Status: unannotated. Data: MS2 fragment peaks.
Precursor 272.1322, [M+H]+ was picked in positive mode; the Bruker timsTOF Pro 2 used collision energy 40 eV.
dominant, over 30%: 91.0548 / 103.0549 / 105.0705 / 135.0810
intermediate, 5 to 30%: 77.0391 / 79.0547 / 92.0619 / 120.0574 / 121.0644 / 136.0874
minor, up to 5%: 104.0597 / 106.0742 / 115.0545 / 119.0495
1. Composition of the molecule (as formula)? C13H21NO3S
2. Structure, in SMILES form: COc1cc(S(=O)(=O)NCC(C)C)c(C)cc1C
